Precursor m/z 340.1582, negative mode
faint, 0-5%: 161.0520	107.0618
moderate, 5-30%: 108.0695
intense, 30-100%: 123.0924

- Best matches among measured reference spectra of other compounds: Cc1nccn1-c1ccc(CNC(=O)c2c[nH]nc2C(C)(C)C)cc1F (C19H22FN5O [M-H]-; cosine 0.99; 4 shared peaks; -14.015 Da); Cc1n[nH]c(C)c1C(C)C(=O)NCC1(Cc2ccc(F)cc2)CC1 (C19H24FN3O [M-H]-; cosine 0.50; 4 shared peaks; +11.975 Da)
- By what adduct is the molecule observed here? [M-H]-
- Exact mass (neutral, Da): 341.1652
- MolecularFormula: C18H20FN5O
- Major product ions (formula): 161.0520 C9H6FN2-, 123.0924 C7H11N2-
- RDB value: 11
- SMILES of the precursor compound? CC(C)c1[nH]nc(C)c1C(=O)NCc1ccc(-n2ccnc2)c(F)c1
- Instrument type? Bruker timsTOF Pro 2
- Collision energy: 40 eV
- CCS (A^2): 192.2
